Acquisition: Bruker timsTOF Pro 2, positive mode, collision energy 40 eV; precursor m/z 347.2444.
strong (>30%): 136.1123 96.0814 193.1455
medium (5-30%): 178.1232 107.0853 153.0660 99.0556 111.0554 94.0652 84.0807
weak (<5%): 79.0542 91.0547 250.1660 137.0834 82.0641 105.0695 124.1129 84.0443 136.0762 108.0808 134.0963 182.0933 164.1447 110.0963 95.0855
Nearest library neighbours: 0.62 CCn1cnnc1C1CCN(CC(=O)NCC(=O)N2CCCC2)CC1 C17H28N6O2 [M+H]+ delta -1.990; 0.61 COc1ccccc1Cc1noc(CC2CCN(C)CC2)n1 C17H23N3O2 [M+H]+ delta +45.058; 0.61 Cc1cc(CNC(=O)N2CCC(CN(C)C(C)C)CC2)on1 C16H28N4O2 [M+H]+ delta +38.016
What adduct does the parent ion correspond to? [M+H]+
Give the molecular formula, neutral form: C19H30N4O2
Annotate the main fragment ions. 178.1232 C11H16NO+, 136.1123 C9H14N+, 96.0814 C6H10N+
Notable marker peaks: 84.0807 = tetrahydropyridinium (piperidine type)
Tentative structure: Cc1cc(NC(=O)CCN2CCC3(CC2)CC3CN(C)C2CC2)no1
Known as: 3-(1-{[cyclopropyl(methyl)amino]methyl}-6-azaspiro[2.5]octan-6-yl)-N-(5-methyl-1,2-oxazol-3-yl)propanamide
